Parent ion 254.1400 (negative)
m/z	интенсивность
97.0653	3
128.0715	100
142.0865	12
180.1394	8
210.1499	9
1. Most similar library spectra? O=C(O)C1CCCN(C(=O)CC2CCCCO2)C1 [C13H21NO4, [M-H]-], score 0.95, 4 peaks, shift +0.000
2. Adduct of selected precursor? [M-H]-
3. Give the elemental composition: C13H21NO4
4. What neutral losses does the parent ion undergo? CO2 (carbon dioxide) to 210.1499
5. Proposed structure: CC1(C(=O)O)CCN(C(=O)CC2CCCCO2)C1
6. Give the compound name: 3-methyl-1-[2-(oxan-2-yl)acetyl]pyrrolidine-3-carboxylic acid
7. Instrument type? Bruker timsTOF Pro 2
8. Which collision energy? 40 eV
9. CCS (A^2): 164.8
